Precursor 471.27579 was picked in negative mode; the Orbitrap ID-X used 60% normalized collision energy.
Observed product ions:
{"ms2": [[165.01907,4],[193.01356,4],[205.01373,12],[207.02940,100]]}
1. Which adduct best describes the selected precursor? [M-H]-
2. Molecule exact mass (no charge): 472.2825
3. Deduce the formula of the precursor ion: C28H39O6-
4. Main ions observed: 207.02940 C10H7O5-, 205.01373 C10H5O5-, 193.01356 C9H5O5-
5. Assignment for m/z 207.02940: C10H7O5-
6. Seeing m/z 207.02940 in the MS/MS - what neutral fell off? C18H32O
7. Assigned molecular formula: C28H40O6
8. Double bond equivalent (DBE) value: 9
9. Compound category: Sesquiterpenoids
10. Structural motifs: aldehyde; phenol; alcohol; benzene ring
11. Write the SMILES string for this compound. C(=O)c1c(O)c(C=O)c(O)c(C(CC(C)C)C2(C)CCC3C2C2C(CCC3(C)O)C2(C)C)c1O
